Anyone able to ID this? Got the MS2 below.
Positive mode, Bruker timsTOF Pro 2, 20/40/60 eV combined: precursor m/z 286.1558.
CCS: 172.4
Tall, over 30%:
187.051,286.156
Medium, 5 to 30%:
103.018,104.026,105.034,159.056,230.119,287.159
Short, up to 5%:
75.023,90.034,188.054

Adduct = [M+H]+
Formula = C16H19N3O2
Smiles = Cc1noc(-c2ccc(C(=O)N3CCCCCC3)cc2)n1
